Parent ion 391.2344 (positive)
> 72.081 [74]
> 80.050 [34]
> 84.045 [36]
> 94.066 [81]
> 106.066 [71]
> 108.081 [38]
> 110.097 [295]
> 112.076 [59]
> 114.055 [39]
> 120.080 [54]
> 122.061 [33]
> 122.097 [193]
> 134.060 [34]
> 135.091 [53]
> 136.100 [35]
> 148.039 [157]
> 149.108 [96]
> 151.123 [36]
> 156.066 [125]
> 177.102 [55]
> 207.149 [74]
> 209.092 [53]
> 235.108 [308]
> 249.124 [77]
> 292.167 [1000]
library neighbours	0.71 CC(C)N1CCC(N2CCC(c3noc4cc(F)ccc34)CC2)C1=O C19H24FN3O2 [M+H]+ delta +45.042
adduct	[M+H]+
formula	C20H30N4O4
precursor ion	C20H31N4O4+
fragments	292.167 C15H22N3O3+, 235.108 C12H15N2O3+, 148.039 C8H6NO2+, 122.097 C8H12N+, 110.097 C7H12N+
smiles	CC(C)N1CCC(N2CCC(c3ncc(C(=O)N4CCOCC4)o3)CC2)C1=O
name	3-{4-[5-(morpholine-4-carbonyl)-1,3-oxazol-2-yl]piperidin-1-yl}-1-(propan-2-yl)pyrrolidin-2-one
instrument	Bruker timsTOF Pro 2
collision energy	60 eV
ccs	201.6
